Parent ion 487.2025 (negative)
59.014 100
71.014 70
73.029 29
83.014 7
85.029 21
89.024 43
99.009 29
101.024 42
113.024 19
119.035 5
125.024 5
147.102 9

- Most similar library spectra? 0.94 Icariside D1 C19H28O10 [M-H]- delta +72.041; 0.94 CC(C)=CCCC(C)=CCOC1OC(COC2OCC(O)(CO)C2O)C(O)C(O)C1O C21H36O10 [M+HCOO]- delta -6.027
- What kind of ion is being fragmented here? [M+HCOO]-
- Formulas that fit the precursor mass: C15H29ClF6N6 (-0.8 ppm), C19H35FO8S (+1.4 ppm), C18H34O12 (-1.6 ppm), C15H26F4N8O3 (-4.8 ppm); 79 CHNOPSFCl formulas within 5 ppm
- Chemical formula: C18H34O12
- Annotated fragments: 113.024 C5H5O3-; 101.024 C4H5O3-; 99.009 C4H3O3-; 89.024 C3H5O3-; 85.029 C4H5O2-; 73.029 C3H5O2-; 71.014 C3H3O2-; 59.014 C2H3O2-
- Name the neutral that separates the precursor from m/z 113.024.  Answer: C14H30O11
- What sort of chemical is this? Fatty acyl glycosides
- Structure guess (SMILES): CC(C)C(O)(CO)CCOC1OC(COC2OCC(O)(CO)C2O)C(O)C(O)C1O
- MS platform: Orbitrap ID-X
- CE: NCE 60
